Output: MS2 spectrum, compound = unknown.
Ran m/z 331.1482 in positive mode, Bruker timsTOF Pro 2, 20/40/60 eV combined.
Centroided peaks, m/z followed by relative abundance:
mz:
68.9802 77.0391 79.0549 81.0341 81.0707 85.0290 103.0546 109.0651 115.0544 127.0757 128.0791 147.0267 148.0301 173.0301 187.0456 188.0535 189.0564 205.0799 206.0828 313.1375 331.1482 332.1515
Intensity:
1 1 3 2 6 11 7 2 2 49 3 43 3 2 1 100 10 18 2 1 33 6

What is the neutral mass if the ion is [M+H]+? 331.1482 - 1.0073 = 330.1409 Da.
Filtering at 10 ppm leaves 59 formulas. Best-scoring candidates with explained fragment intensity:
C9H24FN6O2PS +1.9 ppm, 69%
C12H21F3N2O5 +2.0 ppm, 84%
C18H22N2O2S +2.2 ppm, 88%
C10H18N8O5 +2.7 ppm, 87%
C8H20F2N8O2S +3.4 ppm, 85%
Taking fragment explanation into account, C18H22N2O2S ranks highest (+2.2 ppm; RDBE 9).
Consistent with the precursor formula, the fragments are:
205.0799 C11H13N2S+, loss of C7H10O2
188.0535 C11H10NS+, loss of C7H13NO2
127.0757 C7H11O2+, loss of C11H12N2S
85.0290 C4H5O2+, loss of C14H18N2S
81.0707 C6H9+, loss of C12H14N2O2S
Cleaved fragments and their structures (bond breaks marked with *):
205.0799 *NCc1cccc(-c2csc(C)n2)c1
188.0535 *Cc1cccc(-c2csc(C)n2)c1
127.0757 *C(=O)CCC1CCCO1
Here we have N-{[3-(2-methyl-1,3-thiazol-4-yl)phenyl]methyl}-3-(oxolan-2-yl)propanamide, C18H22N2O2S, whose SMILES is Cc1nc(-c2cccc(CNC(=O)CCC3CCCO3)c2)cs1.
